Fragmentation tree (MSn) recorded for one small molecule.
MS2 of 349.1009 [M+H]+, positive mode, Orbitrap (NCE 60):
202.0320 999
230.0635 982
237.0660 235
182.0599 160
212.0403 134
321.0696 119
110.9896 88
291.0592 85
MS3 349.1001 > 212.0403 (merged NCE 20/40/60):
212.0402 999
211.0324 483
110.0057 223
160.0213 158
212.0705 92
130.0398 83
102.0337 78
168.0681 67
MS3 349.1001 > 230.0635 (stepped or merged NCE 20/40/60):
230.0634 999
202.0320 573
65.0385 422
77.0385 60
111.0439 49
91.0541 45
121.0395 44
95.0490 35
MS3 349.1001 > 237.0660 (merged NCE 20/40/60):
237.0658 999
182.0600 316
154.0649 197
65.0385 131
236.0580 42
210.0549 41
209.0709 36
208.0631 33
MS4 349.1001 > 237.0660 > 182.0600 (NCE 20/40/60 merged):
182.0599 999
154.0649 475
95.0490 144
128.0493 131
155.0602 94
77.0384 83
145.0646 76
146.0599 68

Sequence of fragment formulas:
C20H17N2O2S+ -(C6H8S)-> C14H9N2O2+ -(C2HNO)-> C12H8NO+
- MolecularFormula: C20H16N2O2S
- What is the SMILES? CCOc1ccc(-n2c(-c3cccs3)nc3ccccc3c2=O)cc1
